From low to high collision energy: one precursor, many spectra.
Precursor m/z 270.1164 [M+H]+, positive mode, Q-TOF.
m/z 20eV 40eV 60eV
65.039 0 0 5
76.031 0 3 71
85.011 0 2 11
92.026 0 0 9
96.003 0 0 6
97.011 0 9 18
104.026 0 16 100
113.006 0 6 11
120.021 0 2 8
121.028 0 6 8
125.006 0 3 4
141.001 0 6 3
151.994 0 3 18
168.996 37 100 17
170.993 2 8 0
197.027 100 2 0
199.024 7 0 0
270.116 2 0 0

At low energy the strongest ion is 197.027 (C9H9O3S+), but at high energy 104.026 (C7H4O+) outgrows it.
Elemental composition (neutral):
C13H19NO3S
Annotation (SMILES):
CCC(C)NC(=O)c1ccccc1S(=O)(=O)CC
